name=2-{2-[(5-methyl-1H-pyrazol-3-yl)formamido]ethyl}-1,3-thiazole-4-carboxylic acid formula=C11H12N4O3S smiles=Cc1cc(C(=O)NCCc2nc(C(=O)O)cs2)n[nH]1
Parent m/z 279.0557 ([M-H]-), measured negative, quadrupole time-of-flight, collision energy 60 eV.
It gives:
78.037 2
81.045 21 C4H5N2-
86.008 100 C3H4NS-
93.045 3 C5H5N2-
98.007 6 C4H4NS-
105.046 2
106.042 7 C5H4N3-
110.006 14 C5H4NS-
124.051 8 C5H6N3O-
127.033 87 C5H7N2S-
130.039 2
132.055 4
136.055 2
